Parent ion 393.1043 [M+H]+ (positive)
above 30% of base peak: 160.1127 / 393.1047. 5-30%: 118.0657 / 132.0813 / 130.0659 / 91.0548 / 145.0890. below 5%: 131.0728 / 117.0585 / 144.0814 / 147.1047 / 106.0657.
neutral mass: 392.0961
candidate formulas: C14H18F2N4O5S (+1.1 ppm), C19H21ClN2O3S (+2.3 ppm), C12H15ClF6N6 (+4.9 ppm); 187 CHNOPSFCl formulas within 10 ppm
formula: C19H21ClN2O3S
precursor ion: C19H22ClN2O3S+
fragments: 160.1127 C11H14N+, 132.0813 C9H10N+, 130.0659 C9H8N+, 118.0657 C8H8N+, 91.0548 C7H7+
diagnostic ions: 91.0548 = benzyl/tropylium
smiles: CC1CCc2ccccc2N1CC(=O)Nc1cc(S(C)(=O)=O)ccc1Cl
instrument: Bruker timsTOF Pro 2
collision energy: 20/40/60 eV combined
ccs: 191.0
